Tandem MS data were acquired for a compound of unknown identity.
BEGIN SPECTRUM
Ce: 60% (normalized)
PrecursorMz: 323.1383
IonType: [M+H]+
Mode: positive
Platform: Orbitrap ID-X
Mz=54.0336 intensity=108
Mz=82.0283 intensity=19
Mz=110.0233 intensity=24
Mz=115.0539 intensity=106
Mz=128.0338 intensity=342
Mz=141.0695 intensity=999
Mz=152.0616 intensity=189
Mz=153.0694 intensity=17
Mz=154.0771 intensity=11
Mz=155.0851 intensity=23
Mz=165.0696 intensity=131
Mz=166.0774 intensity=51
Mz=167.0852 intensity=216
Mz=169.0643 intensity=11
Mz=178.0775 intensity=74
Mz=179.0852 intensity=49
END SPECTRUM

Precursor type [M+H]+; M(neutral) = 323.1383 - 1.0073 = 322.1310 Da.
Entry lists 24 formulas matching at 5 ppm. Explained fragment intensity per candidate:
C17H20F2N2S -1.6 ppm, 98%
C19H18N2O3 -2.2 ppm, 100%
C10H20FN6O3P -2.6 ppm, 96%
Discriminating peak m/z 110.0233: C19H18N2O3 explains as C5H4NO2+; C17H20F2N2S has no candidate.
Top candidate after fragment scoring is C19H18N2O3 at -2.2 ppm with RDBE 12.
Interpretation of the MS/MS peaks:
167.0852 C13H11+, loss of C6H8N2O3
165.0696 C13H9+, loss of C6H10N2O3
152.0616 C12H8+, loss of C7H11N2O3
141.0695 C11H9+, loss of C8H10N2O3
54.0336 C3H4N+, loss of C16H15NO3
Rough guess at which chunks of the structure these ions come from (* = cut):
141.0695 *Cc1cccc2ccccc12
54.0336 *C1CN(*)C1
Match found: C19H18N2O3 / Cc1nc(C(=O)N2CC(OCc3cccc4ccccc34)C2)co1
